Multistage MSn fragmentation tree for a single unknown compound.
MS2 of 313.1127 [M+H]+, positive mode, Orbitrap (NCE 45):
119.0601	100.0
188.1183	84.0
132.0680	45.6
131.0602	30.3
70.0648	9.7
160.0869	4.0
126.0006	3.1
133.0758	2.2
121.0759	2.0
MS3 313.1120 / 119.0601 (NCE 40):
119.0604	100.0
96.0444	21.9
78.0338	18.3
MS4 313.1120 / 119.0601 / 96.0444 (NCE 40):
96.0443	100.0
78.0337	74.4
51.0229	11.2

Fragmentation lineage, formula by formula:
C16H17N4OS+, minus C9H10N2OS gives C7H7N2+
What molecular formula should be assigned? C16H16N4OS
Best-matching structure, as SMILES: O=C(Nc1cccs1)N(Cc1cnc2ccccn12)C1CC1
